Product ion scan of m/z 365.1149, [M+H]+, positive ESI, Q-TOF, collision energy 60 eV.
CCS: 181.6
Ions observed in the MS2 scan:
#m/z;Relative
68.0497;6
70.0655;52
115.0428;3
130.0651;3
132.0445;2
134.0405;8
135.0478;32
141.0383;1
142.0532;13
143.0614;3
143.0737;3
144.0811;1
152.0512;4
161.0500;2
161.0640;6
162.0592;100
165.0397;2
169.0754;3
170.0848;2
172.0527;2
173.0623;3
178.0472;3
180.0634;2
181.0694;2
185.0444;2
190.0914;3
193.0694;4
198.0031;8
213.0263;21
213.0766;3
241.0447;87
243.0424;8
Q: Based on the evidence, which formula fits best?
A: C15H19F3N2O3S
Q: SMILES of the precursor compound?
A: CCC(=O)N1CCC(Nc2ccc(S(C)(=O)=O)cc2C(F)(F)F)C1
